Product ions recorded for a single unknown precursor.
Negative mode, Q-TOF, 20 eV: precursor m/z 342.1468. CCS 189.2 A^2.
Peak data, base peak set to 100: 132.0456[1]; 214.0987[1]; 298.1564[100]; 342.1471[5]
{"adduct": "[M-H]-", "precursor_ion": "C18H20N3O4-", "neutral_losses": "CO2 (carbon dioxide) to 298.1564", "formula": "C18H21N3O4", "rdbe": "10", "groups": "carboxylic acid; amide; benzene ring; pyrazole", "smiles": "Cc1cc(C(=O)Nc2cccc(CC(=O)O)c2)n(C2CCOCC2)n1"}
